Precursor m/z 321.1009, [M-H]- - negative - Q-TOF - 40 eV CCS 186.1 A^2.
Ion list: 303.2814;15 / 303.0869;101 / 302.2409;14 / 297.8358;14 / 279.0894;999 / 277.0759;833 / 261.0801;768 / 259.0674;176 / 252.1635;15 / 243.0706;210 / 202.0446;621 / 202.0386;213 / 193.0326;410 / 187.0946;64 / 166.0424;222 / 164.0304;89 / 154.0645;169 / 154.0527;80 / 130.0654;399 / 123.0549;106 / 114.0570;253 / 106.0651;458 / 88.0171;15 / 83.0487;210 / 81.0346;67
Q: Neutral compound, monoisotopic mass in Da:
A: 322.1084
Q: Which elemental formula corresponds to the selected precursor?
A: C16H18ClN2O3-
Q: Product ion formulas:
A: 279.0894 C14H16ClN2O2-, 277.0759 C14H14ClN2O2-, 261.0801 C14H14ClN2O-
Q: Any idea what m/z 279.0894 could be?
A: C14H16ClN2O2-
Q: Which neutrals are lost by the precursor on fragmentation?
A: C2H2O (ketene) to 279.0894
Q: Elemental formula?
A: C16H19ClN2O3
Q: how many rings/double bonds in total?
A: 8
Q: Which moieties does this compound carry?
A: amide, alcohol, benzene ring, pyrrolidine, aryl chloride
Q: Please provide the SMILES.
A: CC(=O)N1CC(O)CC1C(=O)NC1(c2cccc(Cl)c2)CC1
